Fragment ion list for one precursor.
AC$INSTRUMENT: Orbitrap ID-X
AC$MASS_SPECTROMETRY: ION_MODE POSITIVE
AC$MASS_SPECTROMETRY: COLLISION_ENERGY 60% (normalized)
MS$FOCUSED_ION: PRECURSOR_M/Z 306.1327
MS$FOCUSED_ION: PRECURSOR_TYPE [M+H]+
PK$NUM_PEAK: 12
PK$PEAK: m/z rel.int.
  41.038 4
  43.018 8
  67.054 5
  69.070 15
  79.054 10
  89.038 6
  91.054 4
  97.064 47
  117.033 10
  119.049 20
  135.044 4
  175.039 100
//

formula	C16H19NO5
groups	amide, alcohol, methoxy, benzene ring, furan
smiles	COc1cccc2cc(C(=O)NCC3(O)CCOCC3)oc12
